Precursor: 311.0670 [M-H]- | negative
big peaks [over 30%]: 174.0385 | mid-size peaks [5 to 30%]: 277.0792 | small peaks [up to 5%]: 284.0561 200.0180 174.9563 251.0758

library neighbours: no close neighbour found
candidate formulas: C12H8F4N6 (-1.2 ppm), C10H17ClF4O4 (-2.8 ppm), C17H13FN2OS (+3.2 ppm), C8H17Cl2F3N4O (+3.6 ppm), C9H9F5N6O (-4.9 ppm); 37 CHNOPSFCl formulas within 5 ppm
formula: C17H13FN2OS
fragments: 174.0385 C10H8NS-
smiles: Nc1sc(-c2ccccc2)cc1C(=O)Nc1ccc(F)cc1
instrument: Orbitrap ID-X
collision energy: NCE 30%
